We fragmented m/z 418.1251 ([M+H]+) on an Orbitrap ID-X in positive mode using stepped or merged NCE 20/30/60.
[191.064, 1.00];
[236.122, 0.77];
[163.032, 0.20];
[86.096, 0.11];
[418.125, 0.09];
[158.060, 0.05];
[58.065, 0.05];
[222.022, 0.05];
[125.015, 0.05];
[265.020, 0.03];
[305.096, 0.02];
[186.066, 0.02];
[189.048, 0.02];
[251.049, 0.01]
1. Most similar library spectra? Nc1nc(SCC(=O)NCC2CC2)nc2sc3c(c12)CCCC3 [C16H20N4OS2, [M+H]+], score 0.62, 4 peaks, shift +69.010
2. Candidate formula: C20H23N3O3S2
3. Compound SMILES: CN(C)CCCN(C(=O)CS(=O)(=O)c1ccccc1)c1nc2ccccc2s1
